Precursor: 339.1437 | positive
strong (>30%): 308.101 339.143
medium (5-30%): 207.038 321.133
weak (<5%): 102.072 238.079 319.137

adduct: [M+H]+
candidate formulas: C12H23ClN4O5 (+2.1 ppm), C16H17F3N4O (+2.9 ppm), C13H24ClFN4OS (+6.2 ppm); 56 CHNOPSFCl formulas within 10 ppm
formula: C16H17F3N4O
fragments: 321.133 C16H16F3N4+, 308.101 C15H13F3N3O+, 207.038 C10H5F2N2O+
neutral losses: H2O (water) to 321.133, CH5N (methylamine) to 308.101
smiles: CNCC1CC(F)CN1C(=O)c1ccn(-c2c(F)cccc2F)n1
name: {[(2S,4S)-1-[1-(2,6-difluorophenyl)-1H-pyrazole-3-carbonyl]-4-fluoropyrrolidin-2-yl]methyl}(methyl)amine
instrument: Bruker timsTOF Pro 2
collision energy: 20 eV
ccs: 178.8
